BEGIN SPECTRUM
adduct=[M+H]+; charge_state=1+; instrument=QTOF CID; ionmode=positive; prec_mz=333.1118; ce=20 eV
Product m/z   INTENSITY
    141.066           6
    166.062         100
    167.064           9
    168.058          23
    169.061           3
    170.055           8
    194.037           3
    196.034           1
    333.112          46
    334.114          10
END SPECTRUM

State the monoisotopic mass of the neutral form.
332.1040
Elemental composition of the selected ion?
C16H18ClN4O2+
Main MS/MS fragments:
194.037 C10H9ClNO+; 166.062 C7H8N3O2+
Suggest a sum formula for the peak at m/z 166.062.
C7H8N3O2+
Assign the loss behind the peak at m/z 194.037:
C6H9N3O
Elemental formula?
C16H17ClN4O2
Ring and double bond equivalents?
10
Present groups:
methoxy, urea, benzene ring, pyrimidine, aryl chloride
SMILES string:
COCc1cc(NC(=O)N2CCc3cc(Cl)ccc3C2)ncn1
